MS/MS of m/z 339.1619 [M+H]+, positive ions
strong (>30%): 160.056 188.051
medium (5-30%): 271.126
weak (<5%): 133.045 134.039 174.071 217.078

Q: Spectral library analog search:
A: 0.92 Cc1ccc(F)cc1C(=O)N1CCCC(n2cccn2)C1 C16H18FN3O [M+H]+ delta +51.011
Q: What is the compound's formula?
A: C19H19FN4O
Q: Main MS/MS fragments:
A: 271.126 C16H16FN2O+, 188.051 C11H7FNO+, 160.056 C10H7FN+
Q: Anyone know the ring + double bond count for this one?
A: 12
Q: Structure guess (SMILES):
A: Cc1cc(C(=O)N2CCCC(n3ccnc3)C2)c2ccc(F)cc2n1
Q: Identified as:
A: 7-fluoro-4-[3-(1H-imidazol-1-yl)piperidine-1-carbonyl]-2-methylquinoline
Q: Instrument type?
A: Bruker timsTOF Pro 2
Q: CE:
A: 40 eV
Q: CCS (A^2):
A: 183.1
